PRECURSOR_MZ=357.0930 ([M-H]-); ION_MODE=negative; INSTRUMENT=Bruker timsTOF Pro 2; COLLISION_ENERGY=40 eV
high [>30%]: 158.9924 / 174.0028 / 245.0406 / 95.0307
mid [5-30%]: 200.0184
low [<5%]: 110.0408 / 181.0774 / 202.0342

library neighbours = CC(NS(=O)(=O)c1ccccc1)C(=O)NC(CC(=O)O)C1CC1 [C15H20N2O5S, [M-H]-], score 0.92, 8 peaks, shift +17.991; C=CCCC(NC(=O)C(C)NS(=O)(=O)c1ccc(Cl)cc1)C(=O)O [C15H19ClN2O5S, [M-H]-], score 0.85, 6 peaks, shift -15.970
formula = C15H19FN2O5S
smiles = CC(NS(=O)(=O)c1ccc(F)cc1)C(=O)NC1(CC(=O)O)CCC1
